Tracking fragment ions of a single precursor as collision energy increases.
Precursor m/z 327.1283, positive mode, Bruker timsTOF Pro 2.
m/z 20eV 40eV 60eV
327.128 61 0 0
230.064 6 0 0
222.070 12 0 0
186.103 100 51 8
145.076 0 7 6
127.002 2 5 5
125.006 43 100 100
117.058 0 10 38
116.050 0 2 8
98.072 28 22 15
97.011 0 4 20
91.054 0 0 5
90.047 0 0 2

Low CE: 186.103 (C11H12N3+) most intense. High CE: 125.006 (C6H5OS+) most intense.
Precursor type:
[M+H]+
Proposed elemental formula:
C17H18N4OS
Connectivity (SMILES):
Cc1ccsc1C(=O)NC(c1ccccc1)c1nnc(C)n1C
